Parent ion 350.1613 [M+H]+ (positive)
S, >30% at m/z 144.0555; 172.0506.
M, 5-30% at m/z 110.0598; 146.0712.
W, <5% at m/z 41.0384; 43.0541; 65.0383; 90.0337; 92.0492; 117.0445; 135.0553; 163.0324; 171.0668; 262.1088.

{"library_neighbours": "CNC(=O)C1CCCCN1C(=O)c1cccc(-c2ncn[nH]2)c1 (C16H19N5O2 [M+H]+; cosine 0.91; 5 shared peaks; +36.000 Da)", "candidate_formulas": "C19H19N5O2 (+0.4 ppm), C14H20ClN9 (+2.9 ppm), C17H24N3O3P (-4.3 ppm); 27 CHNOPSFCl formulas within 5 ppm", "formula": "C19H19N5O2", "fragments": "172.0506 C9H6N3O+; 146.0712 C8H8N3+; 144.0555 C8H6N3+; 117.0445 C7H5N2+; 92.0492 C6H6N+; 43.0541 C3H7+; 41.0384 C3H5+", "smiles": "CC(C)C(=O)Nc1cccc(NC(=O)c2cccc(-c3ncn[nH]3)c2)c1", "instrument": "Orbitrap ID-X", "collision_energy": "NCE 60"}
